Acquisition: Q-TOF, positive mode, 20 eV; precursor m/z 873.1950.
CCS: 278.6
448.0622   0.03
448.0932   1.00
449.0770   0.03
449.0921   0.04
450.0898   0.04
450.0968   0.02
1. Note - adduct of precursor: [2M+Na]+
2. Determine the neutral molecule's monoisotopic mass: 425.1045
3. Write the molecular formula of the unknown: C21H19N3O5S
